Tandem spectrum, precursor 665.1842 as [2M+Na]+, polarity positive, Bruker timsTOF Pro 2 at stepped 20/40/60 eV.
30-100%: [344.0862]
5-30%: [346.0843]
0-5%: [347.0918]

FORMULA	C15H19N3OS2
FRAGMENTS	344.0862 C15H19N3NaOS2+
RDBE	8
